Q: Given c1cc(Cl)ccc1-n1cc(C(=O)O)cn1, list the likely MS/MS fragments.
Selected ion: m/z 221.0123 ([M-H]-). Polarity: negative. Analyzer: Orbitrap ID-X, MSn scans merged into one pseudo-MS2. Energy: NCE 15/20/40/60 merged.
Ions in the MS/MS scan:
150.011 100 / 177.022 45 = C9H6ClN2- / 126.011 11 / 221.011 7 = C10H6ClN2O2- / 50.003 5 = C3N- / 114.035 4
